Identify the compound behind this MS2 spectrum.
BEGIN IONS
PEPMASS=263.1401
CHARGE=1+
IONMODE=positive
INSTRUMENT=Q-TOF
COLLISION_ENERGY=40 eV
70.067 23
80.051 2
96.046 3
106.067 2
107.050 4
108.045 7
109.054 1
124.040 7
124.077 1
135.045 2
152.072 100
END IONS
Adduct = [M+H]+
Formula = C14H18N2O3
Smiles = O=C(CC1CCCN1)Nc1cccc2c1OCCO2
